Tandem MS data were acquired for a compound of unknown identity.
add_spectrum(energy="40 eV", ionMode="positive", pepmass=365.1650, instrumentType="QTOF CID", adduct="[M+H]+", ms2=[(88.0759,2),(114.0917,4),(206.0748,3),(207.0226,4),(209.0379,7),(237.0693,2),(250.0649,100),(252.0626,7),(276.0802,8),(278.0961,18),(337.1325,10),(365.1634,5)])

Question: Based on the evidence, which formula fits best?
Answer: C17H24N4O3S
Question: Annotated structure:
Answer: c12c(N3CCN(CCO)CC3)nc(C)nc1sc(C(=O)OCC)c2C
